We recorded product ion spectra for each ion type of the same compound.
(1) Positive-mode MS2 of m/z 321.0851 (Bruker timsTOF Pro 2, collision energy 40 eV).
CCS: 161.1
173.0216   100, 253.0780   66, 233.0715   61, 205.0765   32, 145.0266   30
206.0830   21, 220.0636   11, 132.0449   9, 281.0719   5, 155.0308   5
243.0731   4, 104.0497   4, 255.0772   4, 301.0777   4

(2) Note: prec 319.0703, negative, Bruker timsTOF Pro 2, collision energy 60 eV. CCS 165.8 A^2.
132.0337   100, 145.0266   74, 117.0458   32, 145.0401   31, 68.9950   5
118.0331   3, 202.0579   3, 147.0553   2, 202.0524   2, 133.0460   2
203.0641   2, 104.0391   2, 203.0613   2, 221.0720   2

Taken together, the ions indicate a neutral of 320.0778 from 321.0851 as [M+H]+; 320.0776 from 319.0703 as [M-H]-.
Molecular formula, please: C16H11F3N2O2. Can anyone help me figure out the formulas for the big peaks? from the [M-H]- precursor, 145.0401 C8H5N2O-, 145.0266 C7H4F3-, 117.0458 C7H5N2-, 68.9950 CF3-. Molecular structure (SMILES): O=C1CN(C(=O)c2ccccc2C(F)(F)F)c2ccccc2N1.
